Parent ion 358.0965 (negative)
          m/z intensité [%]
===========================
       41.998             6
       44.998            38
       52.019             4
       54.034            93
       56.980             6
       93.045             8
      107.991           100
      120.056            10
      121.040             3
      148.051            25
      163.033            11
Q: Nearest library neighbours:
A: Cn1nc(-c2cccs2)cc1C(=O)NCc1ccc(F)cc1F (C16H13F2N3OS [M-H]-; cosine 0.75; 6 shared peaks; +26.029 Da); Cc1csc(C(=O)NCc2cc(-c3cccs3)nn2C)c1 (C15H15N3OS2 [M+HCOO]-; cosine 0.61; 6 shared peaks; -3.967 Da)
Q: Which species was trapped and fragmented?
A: [M+HCOO]-
Q: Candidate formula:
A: C15H15N5OS
Q: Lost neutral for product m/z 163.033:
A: C8H9N3O3
Q: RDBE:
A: 11
Q: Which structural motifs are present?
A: amide, thiophene, pyrazole, pyrimidine
Q: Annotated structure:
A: Cc1cc(CNC(=O)c2cc(-c3cccs3)nn2C)ncn1
Q: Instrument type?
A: Orbitrap ID-X
Q: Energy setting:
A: NCE 60
